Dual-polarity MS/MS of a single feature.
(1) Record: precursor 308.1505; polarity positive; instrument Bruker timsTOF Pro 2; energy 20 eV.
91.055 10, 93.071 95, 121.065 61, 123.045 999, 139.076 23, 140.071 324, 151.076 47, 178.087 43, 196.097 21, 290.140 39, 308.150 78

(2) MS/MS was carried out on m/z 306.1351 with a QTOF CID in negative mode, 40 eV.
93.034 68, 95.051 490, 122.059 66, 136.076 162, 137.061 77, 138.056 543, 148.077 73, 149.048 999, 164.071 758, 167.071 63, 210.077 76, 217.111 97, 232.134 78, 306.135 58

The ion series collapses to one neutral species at 307.1432 from 308.1505 as [M+H]+; 307.1424 from 306.1351 as [M-H]-.
Anyone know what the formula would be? C16H21NO5
Identify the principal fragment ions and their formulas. from the [M-H]- precursor, 164.071 C9H10NO2-; 149.048 C8H7NO2-; 138.056 C7H8NO2-; 136.076 C8H10NO-; 95.051 C6H7O-
Give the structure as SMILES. Cc1coc(C)c1C(=O)NC1CCOC2(C1)CC(C(=O)O)C2
